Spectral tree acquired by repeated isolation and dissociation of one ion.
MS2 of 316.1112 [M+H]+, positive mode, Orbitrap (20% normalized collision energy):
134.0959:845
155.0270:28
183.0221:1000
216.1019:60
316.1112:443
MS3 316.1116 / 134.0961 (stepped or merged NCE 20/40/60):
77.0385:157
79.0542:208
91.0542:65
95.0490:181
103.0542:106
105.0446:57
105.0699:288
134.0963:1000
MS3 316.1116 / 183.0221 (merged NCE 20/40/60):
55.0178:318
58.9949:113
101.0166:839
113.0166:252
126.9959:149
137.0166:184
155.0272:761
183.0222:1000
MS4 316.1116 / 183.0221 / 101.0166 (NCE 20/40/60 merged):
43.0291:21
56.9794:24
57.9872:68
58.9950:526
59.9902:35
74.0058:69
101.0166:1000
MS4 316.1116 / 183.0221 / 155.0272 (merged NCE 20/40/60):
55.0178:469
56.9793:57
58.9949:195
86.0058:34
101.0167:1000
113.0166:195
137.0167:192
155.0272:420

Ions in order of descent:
C16H18N3O2S+, minus C7H6N2O2S gives C9H12N+
C16H18N3O2S+, minus C9H11N gives C7H7N2O2S+, minus C4H2O2 gives C3H5N2S+
C16H18N3O2S+, minus C9H11N gives C7H7N2O2S+, minus CO gives C6H7N2OS+
Formula	C16H17N3O2S
Smiles	Cc1ccc(N2CC(C(=O)Nc3nccs3)CC2=O)c(C)c1
Name	1-(2,4-dimethylphenyl)-5-oxo-N-(1,3-thiazol-2-yl)pyrrolidine-3-carboxamide
